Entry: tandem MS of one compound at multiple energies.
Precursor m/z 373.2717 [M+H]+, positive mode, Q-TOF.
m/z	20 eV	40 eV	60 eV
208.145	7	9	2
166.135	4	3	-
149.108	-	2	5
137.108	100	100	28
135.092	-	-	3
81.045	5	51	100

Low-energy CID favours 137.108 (C8H13N2+), whereas high-energy CID favours 81.045 (C4H5N2+).
{"fragments": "137.108 C8H13N2+; 81.045 C4H5N2+", "formula": "C20H32N6O", "smiles": "Cc1nn(C)c(C)c1C1C(CNCc2cnn(CC(C)C)c2)CC(=O)N1C"}
